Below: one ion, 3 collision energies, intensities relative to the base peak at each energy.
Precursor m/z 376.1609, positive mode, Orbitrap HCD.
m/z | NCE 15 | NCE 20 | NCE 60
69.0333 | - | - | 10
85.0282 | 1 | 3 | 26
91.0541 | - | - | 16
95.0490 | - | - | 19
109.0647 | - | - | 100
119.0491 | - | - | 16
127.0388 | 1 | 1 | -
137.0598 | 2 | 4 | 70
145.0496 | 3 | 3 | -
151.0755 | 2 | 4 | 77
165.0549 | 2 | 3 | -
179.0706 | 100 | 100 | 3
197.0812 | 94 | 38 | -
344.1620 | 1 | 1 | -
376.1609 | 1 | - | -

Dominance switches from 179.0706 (C10H11O3+) to 109.0647 (C7H9O+) across the collision energy range.
{"adduct": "[M+NH4]+", "fragments": "197.0812 C10H13O4+; 179.0706 C10H11O3+; 151.0755 C9H11O2+; 137.0598 C8H9O2+; 119.0491 C8H7O+; 109.0647 C7H9O+; 95.0490 C6H7O+; 91.0541 C7H7+", "formula": "C16H22O9", "class": "Organic oxygen compounds > Organooxygen compounds > Carbohydrates and carbohydrate conjugates", "smiles": "COc1c(CCC(=O)O)cccc1OC1OC(CO)C(O)C(O)C1O"}
